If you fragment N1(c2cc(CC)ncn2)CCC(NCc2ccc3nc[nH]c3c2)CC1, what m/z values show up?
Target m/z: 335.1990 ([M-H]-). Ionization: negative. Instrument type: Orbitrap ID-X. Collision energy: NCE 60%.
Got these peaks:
- s [over 30%]: 130.053 [C8H6N2-]
- m [5 to 30%]: 131.061 [C8H7N2-] / 129.045 [C8H5N2-]
